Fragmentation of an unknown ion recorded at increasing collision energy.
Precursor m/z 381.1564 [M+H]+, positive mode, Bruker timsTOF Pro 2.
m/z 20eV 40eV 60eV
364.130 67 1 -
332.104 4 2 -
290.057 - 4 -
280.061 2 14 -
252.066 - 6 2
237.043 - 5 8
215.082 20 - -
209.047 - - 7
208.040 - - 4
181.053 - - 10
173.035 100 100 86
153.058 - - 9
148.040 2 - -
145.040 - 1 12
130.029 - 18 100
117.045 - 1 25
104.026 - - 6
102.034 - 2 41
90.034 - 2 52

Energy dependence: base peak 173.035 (C9H5N2O2+) at low CE -> 130.029 (C8H4NO+) at high CE.
Formula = C20H20N4O4
Smiles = COc1ccc(C(N)=O)cc1NC(=O)c1ccccc1-c1nc(C(C)C)no1
